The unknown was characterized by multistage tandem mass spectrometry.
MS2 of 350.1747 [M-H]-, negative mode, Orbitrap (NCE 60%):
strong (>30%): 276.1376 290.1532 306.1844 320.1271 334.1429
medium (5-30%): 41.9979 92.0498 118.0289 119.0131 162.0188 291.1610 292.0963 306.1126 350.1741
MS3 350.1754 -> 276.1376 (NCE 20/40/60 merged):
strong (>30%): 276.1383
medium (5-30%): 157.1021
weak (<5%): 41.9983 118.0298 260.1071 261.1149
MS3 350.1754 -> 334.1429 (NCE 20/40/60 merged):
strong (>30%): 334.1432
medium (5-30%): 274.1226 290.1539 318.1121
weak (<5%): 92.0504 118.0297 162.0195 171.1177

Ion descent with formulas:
C22H24NO3- -(C3H6O2)-> C19H18NO-
C22H24NO3- -(CH4)-> C21H20NO3-
FORMULA: C22H25NO3
SMILES: CC1(C)CCC(C)(C)c2cc(C(=O)Nc3ccc(C(=O)O)cc3)ccc21
